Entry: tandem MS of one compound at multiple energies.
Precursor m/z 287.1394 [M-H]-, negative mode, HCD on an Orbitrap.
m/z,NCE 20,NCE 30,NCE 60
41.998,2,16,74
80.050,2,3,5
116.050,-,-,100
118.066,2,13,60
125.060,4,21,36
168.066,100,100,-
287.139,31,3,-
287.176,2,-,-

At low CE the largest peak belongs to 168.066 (C8H10NO3-); by high CE, 116.050 (C8H6N-) is largest.
FRAGMENTS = 168.066 C8H10NO3-; 125.060 C7H9O2-; 118.066 C8H8N-; 116.050 C8H6N-; 41.998 CNO-
FORMULA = C16H20N2O3
SMILES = O=C(O)C1(NC(=O)N2CCc3ccccc32)CCCCC1
